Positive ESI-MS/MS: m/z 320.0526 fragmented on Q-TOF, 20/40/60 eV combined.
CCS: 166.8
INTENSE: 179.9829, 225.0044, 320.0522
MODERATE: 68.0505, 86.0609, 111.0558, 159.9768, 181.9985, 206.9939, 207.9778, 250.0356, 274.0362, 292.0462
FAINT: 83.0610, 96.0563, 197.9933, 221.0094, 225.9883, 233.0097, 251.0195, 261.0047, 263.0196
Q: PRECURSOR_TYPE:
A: [M+H]+
Q: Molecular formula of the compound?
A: C11H9ClF3N5O
Q: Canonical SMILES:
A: Cn1cc(CNC(=O)c2ncc(C(F)(F)F)cc2Cl)nn1
